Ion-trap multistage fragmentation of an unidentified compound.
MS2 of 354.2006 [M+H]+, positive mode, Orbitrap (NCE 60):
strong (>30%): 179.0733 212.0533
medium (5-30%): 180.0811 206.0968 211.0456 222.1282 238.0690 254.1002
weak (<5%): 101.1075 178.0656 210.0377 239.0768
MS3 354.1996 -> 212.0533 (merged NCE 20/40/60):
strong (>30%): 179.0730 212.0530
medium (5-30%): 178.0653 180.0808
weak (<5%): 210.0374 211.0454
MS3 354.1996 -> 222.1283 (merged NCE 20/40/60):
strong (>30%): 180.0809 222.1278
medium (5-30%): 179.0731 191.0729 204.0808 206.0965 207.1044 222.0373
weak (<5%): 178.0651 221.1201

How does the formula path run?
C21H28N3S+ -(C8H18N2)-> C13H10NS+
C21H28N3S+ -(C5H12N2S)-> C16H16N+
1. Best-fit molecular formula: C21H27N3S
2. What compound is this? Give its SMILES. CC(C)c1ccc2c(c1)C(N1CCN(C)CC1)Cc1cccnc1S2
